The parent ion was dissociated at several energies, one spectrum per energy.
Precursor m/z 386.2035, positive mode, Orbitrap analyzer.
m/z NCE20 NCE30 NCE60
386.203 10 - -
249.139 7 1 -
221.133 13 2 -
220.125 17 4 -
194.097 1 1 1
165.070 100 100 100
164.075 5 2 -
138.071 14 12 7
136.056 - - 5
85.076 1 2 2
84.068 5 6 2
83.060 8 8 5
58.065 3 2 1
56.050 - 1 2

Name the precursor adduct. [M+H]+. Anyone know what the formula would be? C25H24FN3. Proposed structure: CC(=NN1CCN(C2c3ccccc3-c3ccccc32)CC1)c1ccc(F)cc1.
